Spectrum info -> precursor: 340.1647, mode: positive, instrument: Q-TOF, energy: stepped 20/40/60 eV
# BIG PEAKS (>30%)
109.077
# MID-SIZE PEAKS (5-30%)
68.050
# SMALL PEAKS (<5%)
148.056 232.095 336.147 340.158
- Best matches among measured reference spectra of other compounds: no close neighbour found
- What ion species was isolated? [M+H]+
- Formula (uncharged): C17H20F3N3O
- Determine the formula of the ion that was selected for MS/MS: C17H21F3N3O+
- Fragment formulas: 109.077 C6H9N2+; 68.050 C4H6N+
- Proposed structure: Cc1n[nH]c(C)c1CN1CCOC(c2ccccc2C(F)(F)F)C1
